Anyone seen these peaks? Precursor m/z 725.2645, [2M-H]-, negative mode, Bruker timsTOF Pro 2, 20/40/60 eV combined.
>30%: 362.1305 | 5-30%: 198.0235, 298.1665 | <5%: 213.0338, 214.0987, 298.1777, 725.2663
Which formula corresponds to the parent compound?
C16H21N5O3S
Enter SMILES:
CNC(=O)c1ccc(S(=O)(=O)N2CCN(C)C(c3ncc[nH]3)C2)cc1
